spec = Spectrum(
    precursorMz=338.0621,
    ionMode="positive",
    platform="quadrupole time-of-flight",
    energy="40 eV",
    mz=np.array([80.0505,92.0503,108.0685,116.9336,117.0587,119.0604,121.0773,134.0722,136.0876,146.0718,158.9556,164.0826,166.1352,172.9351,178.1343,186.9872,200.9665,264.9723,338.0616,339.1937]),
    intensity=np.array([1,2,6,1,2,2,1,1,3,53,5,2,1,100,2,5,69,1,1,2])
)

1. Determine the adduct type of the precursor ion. [M+H]+
2. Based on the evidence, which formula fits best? C13H16BrN5O
3. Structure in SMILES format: Brc1cnn(CC)c1C(=O)Nc1cccnc1N(C)C
